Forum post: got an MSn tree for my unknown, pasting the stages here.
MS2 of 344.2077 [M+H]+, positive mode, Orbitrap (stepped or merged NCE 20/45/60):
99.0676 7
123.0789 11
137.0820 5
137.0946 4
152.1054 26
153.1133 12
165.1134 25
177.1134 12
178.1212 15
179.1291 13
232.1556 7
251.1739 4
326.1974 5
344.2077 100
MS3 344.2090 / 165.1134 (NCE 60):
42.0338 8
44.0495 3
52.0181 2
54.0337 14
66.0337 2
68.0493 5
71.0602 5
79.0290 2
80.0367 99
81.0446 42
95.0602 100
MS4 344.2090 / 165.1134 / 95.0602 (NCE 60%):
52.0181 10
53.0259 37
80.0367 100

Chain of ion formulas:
C18H26N5O2+, minus C10H13NO2 gives C8H13N4+, minus C3H6N2 gives C5H7N2+
formula: C18H25N5O2
smiles: c1(C)nc(NCCNC(=O)C(C)Oc2ccccc2)cc(N(C)C)n1
